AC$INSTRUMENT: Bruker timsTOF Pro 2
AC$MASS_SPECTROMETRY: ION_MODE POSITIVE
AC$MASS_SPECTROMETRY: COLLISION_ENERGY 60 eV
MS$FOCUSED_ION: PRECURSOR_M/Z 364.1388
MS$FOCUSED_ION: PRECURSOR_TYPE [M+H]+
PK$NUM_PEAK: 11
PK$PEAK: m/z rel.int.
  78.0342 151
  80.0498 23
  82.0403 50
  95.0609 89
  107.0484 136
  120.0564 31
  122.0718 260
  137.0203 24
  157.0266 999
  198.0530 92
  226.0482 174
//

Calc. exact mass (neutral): 363.1307. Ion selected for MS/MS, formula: C17H17F3N5O+. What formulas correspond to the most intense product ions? 226.0482 C11H7F3NO+; 198.0530 C10H7F3N+; 122.0718 C6H8N3+; 82.0403 C3H4N3+; 78.0342 C5H4N+. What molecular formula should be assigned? C17H16F3N5O. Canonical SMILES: Cn1c(C(=O)NC2(c3nnc[nH]3)CCC2)cc2cc(C(F)(F)F)ccc21.
